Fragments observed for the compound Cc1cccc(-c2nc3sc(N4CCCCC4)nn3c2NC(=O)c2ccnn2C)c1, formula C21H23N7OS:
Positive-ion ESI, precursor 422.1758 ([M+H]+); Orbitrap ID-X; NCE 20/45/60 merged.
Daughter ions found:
• mz 109.0392 intensity 100 "C5H5N2O+"
• mz 422.1762 intensity 35 "C21H24N7OS+"
• mz 128.0523 intensity 18
• mz 69.0695 intensity 14 "C5H9+"
• mz 254.1156 intensity 8
• mz 172.0626 intensity 5
• mz 287.1322 intensity 5
• mz 111.0913 intensity 4
• mz 340.1229 intensity 3 "C17H18N5OS+"
• mz 138.0910 intensity 3
• mz 119.0489 intensity 3
• mz 125.0163 intensity 3
• mz 54.0336 intensity 3 "C3H4N+"
• mz 110.0960 intensity 2
